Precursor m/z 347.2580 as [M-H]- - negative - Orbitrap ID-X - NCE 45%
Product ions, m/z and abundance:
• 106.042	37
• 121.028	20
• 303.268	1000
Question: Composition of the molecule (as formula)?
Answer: C22H36O3
Question: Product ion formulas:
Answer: 303.268 C21H35O-, 106.042 C7H6O-
Question: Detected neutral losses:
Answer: CO2 (carbon dioxide) to 303.268
Question: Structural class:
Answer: Benzenoids > Benzene and substituted derivatives > Benzoic acids and derivatives
Question: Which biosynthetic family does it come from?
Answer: Polyketides / Aromatic polyketides / Catechols with side chains
Question: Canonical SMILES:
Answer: CCCCCCCCCCCCCCCc1cccc(O)c1C(=O)O
Question: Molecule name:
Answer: Anacardic acid
Question: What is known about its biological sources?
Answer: Anacardium occidentale, Ginkgo biloba, Rhus chinensis, Amphipterygium adstringens and 1 more
